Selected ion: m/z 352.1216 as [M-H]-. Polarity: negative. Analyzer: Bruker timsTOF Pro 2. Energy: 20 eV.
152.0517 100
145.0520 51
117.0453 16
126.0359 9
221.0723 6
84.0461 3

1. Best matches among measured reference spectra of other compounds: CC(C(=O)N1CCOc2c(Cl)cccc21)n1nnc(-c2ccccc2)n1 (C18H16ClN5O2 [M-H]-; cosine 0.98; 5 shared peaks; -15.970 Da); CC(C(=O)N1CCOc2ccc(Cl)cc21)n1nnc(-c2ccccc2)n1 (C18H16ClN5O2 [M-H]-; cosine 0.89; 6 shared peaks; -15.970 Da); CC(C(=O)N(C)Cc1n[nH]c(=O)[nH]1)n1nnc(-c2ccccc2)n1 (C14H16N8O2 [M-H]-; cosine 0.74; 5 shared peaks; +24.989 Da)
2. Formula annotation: C18H16FN5O2
3. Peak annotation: 152.0517 C8H7FNO-, 145.0520 C7H5N4-, 126.0359 C6H5FNO-
4. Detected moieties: amide, benzene ring, aryl fluoride
5. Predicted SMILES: CC(C(=O)N1CCOc2cc(F)ccc21)n1nnc(-c2ccccc2)n1
6. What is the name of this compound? 1-(7-fluoro-3,4-dihydro-2H-1,4-benzoxazin-4-yl)-2-(5-phenyl-2H-1,2,3,4-tetrazol-2-yl)propan-1-one
